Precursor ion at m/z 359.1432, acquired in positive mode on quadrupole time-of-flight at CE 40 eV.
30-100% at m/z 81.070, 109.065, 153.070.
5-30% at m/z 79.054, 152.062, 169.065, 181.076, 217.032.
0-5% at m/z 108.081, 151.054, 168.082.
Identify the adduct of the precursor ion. [M+H]+
Composition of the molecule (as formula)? C19H22N2O3S
Product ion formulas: 153.070 C12H9+; 109.065 C7H9O+; 81.070 C6H9+
Any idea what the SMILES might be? NC(=O)C1CCCCC1NS(=O)(=O)c1ccc(-c2ccccc2)cc1
